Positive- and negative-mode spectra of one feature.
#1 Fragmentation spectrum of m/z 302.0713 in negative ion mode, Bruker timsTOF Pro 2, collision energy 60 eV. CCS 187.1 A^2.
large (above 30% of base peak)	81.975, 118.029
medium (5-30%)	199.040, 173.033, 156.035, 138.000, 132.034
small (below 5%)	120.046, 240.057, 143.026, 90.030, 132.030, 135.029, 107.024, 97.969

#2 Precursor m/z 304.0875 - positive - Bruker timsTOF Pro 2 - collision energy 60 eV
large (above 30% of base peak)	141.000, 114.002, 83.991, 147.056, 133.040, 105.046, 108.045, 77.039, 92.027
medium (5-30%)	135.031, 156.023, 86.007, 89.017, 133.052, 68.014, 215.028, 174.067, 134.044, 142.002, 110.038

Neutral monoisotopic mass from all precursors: 303.0786 from 302.0713 as [M-H]-, 303.0802 from 304.0875 as [M+H]+.
Formula: C13H13N5O2S
Peak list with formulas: from the [M-H]- precursor, 156.035 C4H6N5S-; 143.026 C8H3N2O-
Name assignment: 4-[3-(4-methoxyphenyl)-1,2,4-oxadiazol-5-yl]-3-(methylsulfanyl)-1H-pyrazol-5-amine
Proposed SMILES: c1(N)[nH]nc(SC)c1-c1nc(-c2ccc(OC)cc2)no1
